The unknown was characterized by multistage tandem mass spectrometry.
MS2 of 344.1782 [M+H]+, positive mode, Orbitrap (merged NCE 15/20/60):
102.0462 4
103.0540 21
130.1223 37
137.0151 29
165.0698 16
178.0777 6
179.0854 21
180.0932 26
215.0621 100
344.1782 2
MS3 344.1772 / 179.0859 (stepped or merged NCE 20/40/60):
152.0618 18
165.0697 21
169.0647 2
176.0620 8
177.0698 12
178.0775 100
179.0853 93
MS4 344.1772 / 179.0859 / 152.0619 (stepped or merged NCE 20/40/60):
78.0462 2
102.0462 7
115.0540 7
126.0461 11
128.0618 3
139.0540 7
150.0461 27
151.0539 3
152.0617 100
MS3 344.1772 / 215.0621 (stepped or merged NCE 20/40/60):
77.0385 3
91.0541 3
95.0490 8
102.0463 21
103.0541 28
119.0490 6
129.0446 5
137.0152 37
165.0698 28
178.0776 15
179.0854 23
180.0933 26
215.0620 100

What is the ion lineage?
C21H27ClNO+, minus C7H16ClNO gives C14H11+, minus C2H3 gives C12H8+
C21H27ClNO+, minus C7H15NO gives C14H12Cl+
1. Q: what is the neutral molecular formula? C21H26ClNO
2. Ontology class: Benzenoids > Benzene and substituted derivatives > Diphenylmethanes
3. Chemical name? clemastine
4. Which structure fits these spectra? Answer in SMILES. CN1CCCC1CCOC(C)(c1ccccc1)c1ccc(Cl)cc1
